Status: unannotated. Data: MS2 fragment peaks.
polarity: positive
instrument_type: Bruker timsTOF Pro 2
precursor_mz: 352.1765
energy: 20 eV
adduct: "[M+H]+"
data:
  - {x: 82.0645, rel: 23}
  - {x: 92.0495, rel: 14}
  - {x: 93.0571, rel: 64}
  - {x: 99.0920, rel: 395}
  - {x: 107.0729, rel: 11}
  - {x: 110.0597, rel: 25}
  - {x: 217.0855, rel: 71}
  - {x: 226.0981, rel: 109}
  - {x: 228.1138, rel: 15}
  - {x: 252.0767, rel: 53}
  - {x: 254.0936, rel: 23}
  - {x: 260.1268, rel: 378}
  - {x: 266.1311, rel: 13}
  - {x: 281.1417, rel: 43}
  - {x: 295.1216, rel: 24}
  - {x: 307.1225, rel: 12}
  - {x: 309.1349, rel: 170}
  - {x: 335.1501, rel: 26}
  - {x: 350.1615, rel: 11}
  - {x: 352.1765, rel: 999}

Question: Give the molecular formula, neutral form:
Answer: C19H21N5O2
Question: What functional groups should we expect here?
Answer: primary amine, tertiary amine, benzene ring, pyridine, pyrrolidine
Question: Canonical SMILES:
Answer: CN1CCC(N)(c2nc(-c3ccc(OCc4cccnc4)cc3)no2)C1
Question: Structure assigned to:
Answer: 1-methyl-3-(3-{4-[(pyridin-3-yl)methoxy]phenyl}-1,2,4-oxadiazol-5-yl)pyrrolidin-3-amine
